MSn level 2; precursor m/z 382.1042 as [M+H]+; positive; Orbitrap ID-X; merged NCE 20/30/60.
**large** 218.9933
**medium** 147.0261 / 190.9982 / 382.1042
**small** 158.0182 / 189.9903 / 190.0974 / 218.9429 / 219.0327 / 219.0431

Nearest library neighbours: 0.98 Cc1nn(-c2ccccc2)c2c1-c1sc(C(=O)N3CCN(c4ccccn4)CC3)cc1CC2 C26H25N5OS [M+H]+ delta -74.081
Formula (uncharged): C20H19N3OS2
What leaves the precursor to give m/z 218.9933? C9H13N3
Functional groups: amide, pyridine, piperazine, thiophene
Structure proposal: O=C(c1cc2c(s1)-c1ccsc1CC2)N1CCN(c2ccccn2)CC1
Best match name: 4,5-dihydrothieno[2,3-e][1]benzothiophen-2-yl[4-(2-pyridyl)piperazino]methanone
